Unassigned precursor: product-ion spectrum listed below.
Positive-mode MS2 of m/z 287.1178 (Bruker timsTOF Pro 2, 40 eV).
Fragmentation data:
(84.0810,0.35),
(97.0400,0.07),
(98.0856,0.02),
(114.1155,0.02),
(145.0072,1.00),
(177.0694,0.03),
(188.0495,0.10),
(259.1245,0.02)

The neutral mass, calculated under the [M+H]+ assumption, is 287.1178 - 1.0073 = 286.1105 Da.
Accurate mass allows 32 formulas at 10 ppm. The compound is C11H18N4O3S (+2.0 ppm, 5 rings plus double bonds).
Peak-by-peak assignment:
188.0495 C6H10N3O2S+, loss of C5H9NO
145.0072 C4H5N2O2S+, loss of C7H14N2O
97.0400 C4H5N2O+, loss of C7H14N2O2S
84.0810 C5H10N+, loss of C6H9N3O3S
Matched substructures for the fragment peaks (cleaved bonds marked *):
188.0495 *CCN(*)S(=O)(=O)c1cnn(C)c1
145.0072 *S(=O)(=O)c1cnn(C)c1
97.0400 *C1C(=O)NCCN1*
Output: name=4-[(1-methyl-1H-pyrazol-4-yl)sulfonyl]-3-(propan-2-yl)piperazin-2-one; formula=C11H18N4O3S; smiles=c1nn(C)cc1S(=O)(=O)N1CCNC(=O)C1C(C)C
